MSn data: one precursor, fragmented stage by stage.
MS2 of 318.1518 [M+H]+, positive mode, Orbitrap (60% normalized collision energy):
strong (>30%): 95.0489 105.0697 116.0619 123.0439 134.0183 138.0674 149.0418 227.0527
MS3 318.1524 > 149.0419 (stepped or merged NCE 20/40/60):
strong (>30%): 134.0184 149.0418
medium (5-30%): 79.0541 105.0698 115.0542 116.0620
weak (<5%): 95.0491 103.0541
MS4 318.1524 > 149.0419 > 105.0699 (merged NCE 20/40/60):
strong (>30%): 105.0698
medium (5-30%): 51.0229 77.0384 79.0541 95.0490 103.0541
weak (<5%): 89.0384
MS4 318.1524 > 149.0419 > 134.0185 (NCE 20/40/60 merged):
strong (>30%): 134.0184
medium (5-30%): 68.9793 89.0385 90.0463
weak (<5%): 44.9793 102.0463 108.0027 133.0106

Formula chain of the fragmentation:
C18H24NO2S+ -(C9H15NO2)-> C9H9S+ -(CS)-> C8H9+
C18H24NO2S+ -(C9H15NO2)-> C9H9S+ -(CH3)-> C8H6S+
Which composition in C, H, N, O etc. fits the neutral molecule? C18H23NO2S
2D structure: CNC(C)Cc1ccccc1Sc1ccc(OC)c(OC)c1
What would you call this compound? N-(2-{2-[(3,4-dimethoxyphenyl)sulfanyl]phenyl}-1-methylethyl)-N-methylamine
